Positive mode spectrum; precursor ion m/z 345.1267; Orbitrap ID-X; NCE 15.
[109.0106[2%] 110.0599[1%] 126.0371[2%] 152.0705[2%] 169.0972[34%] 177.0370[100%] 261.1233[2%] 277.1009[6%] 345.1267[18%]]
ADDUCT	[M+H]+
CANDIDATE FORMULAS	C18H20N2O3S (-0.1 ppm), C16H22F2N2S2 (+0.5 ppm), C11H23ClFN4O3P (+4.0 ppm); 43 CHNOPSFCl formulas within 5 ppm
FORMULA	C18H20N2O3S
FRAGMENTS	277.1009 C14H17N2O2S+; 177.0370 C10H9OS+; 169.0972 C8H13N2O2+
SMILES	Cc1noc(C)c1CCC(=O)NCC(c1ccsc1)c1ccco1
